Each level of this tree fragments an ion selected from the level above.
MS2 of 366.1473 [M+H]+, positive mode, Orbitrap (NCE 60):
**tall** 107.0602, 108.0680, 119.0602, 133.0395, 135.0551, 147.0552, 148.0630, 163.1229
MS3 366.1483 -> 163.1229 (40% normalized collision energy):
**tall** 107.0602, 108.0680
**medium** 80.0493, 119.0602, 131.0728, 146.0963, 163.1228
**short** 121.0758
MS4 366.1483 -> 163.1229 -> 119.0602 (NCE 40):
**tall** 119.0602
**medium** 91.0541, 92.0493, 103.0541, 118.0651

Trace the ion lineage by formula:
C17H24N3O4S+ -(C7H9NO4S)-> C10H15N2+ -(C3H8)-> C7H7N2+
{"formula": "C17H23N3O4S", "smiles": "CSCCC(NC(=O)N1c2ccccc2NC(=O)C1C(C)C)C(=O)O"}
